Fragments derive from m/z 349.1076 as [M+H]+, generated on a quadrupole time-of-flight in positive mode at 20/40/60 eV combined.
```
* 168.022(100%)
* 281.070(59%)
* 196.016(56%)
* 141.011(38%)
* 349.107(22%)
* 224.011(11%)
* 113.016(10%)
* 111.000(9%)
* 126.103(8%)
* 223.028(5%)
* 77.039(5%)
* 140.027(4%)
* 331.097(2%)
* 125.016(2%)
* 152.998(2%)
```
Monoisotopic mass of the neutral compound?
348.0989
Elemental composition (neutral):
C16H17ClN4O3
What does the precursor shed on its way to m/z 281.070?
C3H4N2
Assigned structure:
CC(Cn1cccn1)NC(=O)CN1C(=O)COc2ccc(Cl)cc21
